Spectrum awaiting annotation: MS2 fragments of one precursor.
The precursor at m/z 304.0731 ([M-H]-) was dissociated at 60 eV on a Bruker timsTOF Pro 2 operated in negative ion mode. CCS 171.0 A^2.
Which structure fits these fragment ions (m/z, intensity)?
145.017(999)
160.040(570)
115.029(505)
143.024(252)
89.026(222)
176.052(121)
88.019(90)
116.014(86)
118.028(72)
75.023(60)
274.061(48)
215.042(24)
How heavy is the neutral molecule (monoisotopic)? 305.0800. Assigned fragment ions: 176.052 C13H6N-, 160.040 C9H6NO2-, 145.017 C8H3NO2-, 143.024 C8H3N2O-, 115.029 C7H3N2-. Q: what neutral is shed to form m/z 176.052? C4H4N2O3. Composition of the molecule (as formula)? C17H11N3O3. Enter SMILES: CN1C(=O)c2ccc(C(=O)Nc3ccc(C#N)cc3)cc2C1=O.
